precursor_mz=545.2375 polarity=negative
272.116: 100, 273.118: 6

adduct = [2M-H]-
formula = C13H15N5O2
fragments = 272.116 C13H14N5O2-
instrument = Bruker timsTOF Pro 2
collision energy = 20 eV
ccs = 223.5
